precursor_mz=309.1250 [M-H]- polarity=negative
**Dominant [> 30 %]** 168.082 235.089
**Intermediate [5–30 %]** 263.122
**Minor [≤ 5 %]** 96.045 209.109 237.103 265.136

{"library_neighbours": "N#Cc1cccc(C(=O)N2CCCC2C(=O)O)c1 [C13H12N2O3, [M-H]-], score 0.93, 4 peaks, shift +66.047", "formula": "C18H18N2O3", "fragments": "263.122 C17H15N2O-, 235.089 C15H11N2O-, 168.082 C12H10N-", "smiles": "Cc1nc(-c2ccccc2)ccc1C(=O)N1CCCC1C(=O)O", "name": "1-(2-methyl-6-phenylpyridine-3-carbonyl)pyrrolidine-2-carboxylic acid", "instrument": "Bruker timsTOF Pro 2", "collision_energy": "40 eV", "ccs": "181.2"}
